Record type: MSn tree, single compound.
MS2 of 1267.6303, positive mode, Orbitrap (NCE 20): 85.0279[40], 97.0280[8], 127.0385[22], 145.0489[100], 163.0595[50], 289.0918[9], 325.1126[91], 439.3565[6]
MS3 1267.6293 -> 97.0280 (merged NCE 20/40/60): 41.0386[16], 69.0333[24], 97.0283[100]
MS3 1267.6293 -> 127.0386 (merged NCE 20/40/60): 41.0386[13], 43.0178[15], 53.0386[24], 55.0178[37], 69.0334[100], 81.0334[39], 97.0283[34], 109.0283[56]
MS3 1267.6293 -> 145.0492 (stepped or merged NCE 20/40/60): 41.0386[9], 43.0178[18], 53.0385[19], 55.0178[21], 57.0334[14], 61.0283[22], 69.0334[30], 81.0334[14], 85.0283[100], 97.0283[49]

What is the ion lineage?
C60H99O28+ -(C55H94O26)-> C5H5O2+
C60H99O28+ -(C54H92O25)-> C6H7O3+
C60H99O28+ -(C54H90O24)-> C6H9O4+
ADDUCT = [M+H]+
FORMULA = C60H98O28
NP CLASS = Terpenoids; Triterpenoids
NAME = Congmunoside X
SMILES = C1(CO)OC(OC2CCC3(C)C(CCC4(C)C3CC=C3C5CC(C)(C)CCC5(C(=O)OC5OC(CO)C(O)C(O)C5O)CCC34C)C2(C)C)C(OC2OC(CO)C(O)C(O)C2O)C(OC2OC(CO)C(O)C(OC3OC(CO)C(O)C(O)C3O)C2O)C1O
